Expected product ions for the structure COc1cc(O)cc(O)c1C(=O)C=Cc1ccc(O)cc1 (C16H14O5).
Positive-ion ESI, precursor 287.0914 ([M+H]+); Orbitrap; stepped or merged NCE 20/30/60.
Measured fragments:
55.0177 2 C3H3O+
68.9969 5
91.0540 5 C7H7+
111.0439 2 C6H7O2+
119.0490 7 C8H7O+
124.0153 8 C6H4O3+
147.0441 11 C9H7O2+
152.0103 6 C7H4O4+
167.0340 100 C8H7O4+
170.0210 10
287.0918 43 C16H15O5+
